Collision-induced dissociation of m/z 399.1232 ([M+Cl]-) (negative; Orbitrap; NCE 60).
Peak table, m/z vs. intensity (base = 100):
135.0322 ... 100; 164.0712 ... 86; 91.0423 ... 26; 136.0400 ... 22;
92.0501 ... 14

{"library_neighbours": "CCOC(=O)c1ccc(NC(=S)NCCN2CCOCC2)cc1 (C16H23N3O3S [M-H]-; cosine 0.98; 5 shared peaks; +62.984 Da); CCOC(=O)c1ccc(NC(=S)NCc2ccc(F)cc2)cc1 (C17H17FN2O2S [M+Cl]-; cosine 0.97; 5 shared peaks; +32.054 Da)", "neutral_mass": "364.1535", "formula": "C20H20N4O3", "precursor_ion": "C20H20ClN4O3-", "smiles": "CCOC(=O)c1ccc(NC(=O)NCc2ccc(-n3cccn3)cc2)cc1"}
